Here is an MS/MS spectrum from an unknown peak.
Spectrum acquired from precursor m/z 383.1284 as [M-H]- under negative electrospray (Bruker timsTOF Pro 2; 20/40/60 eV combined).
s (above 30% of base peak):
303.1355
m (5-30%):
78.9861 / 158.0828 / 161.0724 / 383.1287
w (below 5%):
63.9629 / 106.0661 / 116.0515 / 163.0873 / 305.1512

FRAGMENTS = 303.1355 C16H19N2O4-, 161.0724 C9H9N2O-, 78.9861 CH3O2S-
FORMULA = C17H24N2O6S
SMILES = Cc1ccccc1N(CC(=O)NC1(CC(=O)O)CCOCC1)S(C)(=O)=O
